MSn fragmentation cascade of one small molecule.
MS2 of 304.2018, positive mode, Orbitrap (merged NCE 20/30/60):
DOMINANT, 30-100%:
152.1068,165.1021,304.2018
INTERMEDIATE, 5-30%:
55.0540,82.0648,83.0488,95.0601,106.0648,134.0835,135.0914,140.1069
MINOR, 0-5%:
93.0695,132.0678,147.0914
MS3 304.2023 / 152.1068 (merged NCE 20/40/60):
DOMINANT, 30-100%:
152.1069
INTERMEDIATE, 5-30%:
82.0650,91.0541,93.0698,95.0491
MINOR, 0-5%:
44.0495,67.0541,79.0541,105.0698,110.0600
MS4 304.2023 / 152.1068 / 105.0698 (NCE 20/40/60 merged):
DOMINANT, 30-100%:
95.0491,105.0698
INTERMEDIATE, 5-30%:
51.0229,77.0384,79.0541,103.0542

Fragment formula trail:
C17H26N3O2+, minus C8H12N2O gives C9H14NO+, minus CH5NO gives C8H9+
Adduct	[M+H]+
Formula	C17H25N3O2
Smiles	Cn1nccc1C1OCCC1CN1CC2CC3CC2C1C3O
